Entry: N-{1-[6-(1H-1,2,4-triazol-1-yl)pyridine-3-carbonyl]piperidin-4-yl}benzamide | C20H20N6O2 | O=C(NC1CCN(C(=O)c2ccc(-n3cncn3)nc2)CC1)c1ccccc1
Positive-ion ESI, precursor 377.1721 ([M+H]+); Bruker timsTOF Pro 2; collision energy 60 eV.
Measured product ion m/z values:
175.062 = 4 "C8H7N4O+"
173.046 = 7 "C8H5N4O+"
148.051 = 7
146.036 = 100
119.025 = 8 "C6H3N2O+"
118.040 = 38
106.029 = 4 "C6H4NO+"
105.034 = 68 "C7H5O+"
91.029 = 37 "C5H3N2+"
78.034 = 3 "C5H4N+"
77.039 = 37 "C6H5+"
CCS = 208.0
